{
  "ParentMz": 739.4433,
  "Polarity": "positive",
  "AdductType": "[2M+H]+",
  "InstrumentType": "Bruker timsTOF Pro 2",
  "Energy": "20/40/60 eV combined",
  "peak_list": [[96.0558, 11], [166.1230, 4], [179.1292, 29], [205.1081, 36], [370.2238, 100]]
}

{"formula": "C20H27N5O2", "name": "N-[4-(4-hydroxyphenyl)butan-2-yl]-4-[(pyridazin-3-yl)amino]piperidine-1-carboxamide", "smiles": "CC(CCc1ccc(O)cc1)NC(=O)N1CCC(Nc2cccnn2)CC1"}
